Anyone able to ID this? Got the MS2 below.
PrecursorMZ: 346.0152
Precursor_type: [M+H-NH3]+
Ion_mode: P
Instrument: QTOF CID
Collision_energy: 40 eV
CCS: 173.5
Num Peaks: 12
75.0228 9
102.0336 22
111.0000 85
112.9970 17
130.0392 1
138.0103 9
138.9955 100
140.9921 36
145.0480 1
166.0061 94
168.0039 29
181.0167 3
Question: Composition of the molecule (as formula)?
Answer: C16H12Cl2N4O2
Question: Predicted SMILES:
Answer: NC(=O)c1ccc(Cl)cc1NCc1noc(-c2cccc(Cl)c2)n1
